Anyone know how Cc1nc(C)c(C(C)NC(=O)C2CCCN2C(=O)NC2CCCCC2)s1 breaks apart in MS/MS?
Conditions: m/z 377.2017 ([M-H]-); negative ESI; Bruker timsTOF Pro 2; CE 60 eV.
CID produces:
mz,height,annotation
70.997,1.00,
113.073,0.75,C5H9N2O-
112.023,0.24,C5H6NS-
139.087,0.10,C7H11N2O-
111.060,0.02,
Collision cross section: 196.2
